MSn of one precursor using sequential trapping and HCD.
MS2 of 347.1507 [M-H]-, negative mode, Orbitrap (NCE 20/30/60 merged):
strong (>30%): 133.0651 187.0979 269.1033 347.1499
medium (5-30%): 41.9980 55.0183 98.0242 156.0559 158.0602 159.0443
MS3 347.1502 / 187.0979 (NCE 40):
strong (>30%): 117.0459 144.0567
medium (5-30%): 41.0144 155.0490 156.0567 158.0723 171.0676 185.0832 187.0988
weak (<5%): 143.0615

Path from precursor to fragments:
C20H19N4O2-, minus C10H8O2 gives C10H11N4-
FORMULA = C20H20N4O2
SMILES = Cn1cc(-c2ncccc2CNC(=O)CCC(=O)c2ccccc2)cn1
